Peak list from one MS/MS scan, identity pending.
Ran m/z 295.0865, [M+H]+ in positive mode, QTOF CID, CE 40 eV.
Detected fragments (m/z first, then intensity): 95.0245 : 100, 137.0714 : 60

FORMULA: C12H14N4O3S
NAME: 2-{[(1-propyl-1H-pyrazol-4-yl)formamido]methyl}-1,3-thiazole-4-carboxylic acid
SMILES: CCCn1cc(C(=O)NCc2nc(C(=O)O)cs2)cn1
